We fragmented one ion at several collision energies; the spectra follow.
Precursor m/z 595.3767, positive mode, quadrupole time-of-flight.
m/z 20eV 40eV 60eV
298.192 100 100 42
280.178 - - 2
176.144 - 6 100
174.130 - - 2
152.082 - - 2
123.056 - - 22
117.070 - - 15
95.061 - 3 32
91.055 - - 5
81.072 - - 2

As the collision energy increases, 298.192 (C18H24N3O+) gives way to 176.144 (C12H18N+) as the dominant ion.
Q: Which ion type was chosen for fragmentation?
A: [2M+H]+
Q: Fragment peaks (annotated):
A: 298.192 C18H24N3O+, 176.144 C12H18N+, 123.056 C6H7N2O+, 117.070 C9H9+, 95.061 C5H7N2+
Q: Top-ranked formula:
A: C18H23N3O
Q: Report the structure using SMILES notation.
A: Cc1cc(CC(=O)N2CCCC2CCc2ccccc2)n[nH]1
